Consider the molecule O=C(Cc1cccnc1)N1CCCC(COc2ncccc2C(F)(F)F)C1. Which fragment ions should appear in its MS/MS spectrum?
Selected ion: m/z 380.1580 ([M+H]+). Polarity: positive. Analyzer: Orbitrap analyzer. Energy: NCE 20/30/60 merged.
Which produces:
(44.049, 26)(C2H6N+)  (69.069, 4)(C5H9+)  (70.065, 4)(C4H8N+)  (92.049, 14)(C6H6N+)  (98.096, 75)(C6H12N+)  (120.044, 100)(C7H6NO+)  (217.134, 80)(C13H17N2O+)  (380.158, 54)(C19H21F3N3O2+)
